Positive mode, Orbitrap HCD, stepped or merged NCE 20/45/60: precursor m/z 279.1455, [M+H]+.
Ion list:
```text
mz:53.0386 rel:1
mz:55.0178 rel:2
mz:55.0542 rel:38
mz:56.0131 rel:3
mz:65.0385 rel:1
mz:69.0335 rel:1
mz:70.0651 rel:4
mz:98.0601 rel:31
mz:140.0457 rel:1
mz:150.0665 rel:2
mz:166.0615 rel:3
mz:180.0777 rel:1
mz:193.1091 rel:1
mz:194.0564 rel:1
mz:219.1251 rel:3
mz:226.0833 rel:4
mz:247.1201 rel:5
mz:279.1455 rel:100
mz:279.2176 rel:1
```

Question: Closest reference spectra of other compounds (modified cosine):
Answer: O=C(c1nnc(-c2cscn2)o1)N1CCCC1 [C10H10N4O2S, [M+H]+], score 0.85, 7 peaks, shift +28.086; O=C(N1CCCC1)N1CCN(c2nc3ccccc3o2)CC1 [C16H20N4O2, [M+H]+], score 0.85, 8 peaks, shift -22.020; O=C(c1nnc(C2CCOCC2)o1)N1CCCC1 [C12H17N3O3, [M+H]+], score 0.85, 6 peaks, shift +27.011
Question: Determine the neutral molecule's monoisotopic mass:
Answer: 278.1379
Question: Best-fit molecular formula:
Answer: C13H18N4O3
Question: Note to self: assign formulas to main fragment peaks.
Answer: 247.1201 C12H15N4O2+, 98.0601 C5H8NO+, 70.0651 C4H8N+, 55.0542 C4H7+
Question: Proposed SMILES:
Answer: COC(=O)C1CCc2nnc(C(=O)N3CCCC3)n2C1
